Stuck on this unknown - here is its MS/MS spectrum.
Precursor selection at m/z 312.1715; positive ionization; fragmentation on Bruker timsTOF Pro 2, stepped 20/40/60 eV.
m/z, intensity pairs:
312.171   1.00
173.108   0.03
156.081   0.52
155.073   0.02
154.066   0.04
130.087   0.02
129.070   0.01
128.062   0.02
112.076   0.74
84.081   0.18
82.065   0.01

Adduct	[M+H]+
Neutral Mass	311.1634
Precursor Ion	C18H22N3O2+
Fragments	156.081 C11H10N+; 112.076 C6H10NO+; 84.081 C5H10N+
Diagnostic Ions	84.081 = tetrahydropyridinium (piperidine type)
Formula	C18H21N3O2
Rdbe	10
Groups	amide; lactam; benzene ring; pyridine
Smiles	CN1C(=O)CCCC1C(=O)NCCc1cccc2cccnc12
